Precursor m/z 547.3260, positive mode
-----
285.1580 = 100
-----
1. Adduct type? [2M+Na]+
2. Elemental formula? C15H22N2O2
3. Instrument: Bruker timsTOF Pro 2
4. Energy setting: 20 eV
5. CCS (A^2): 229.8
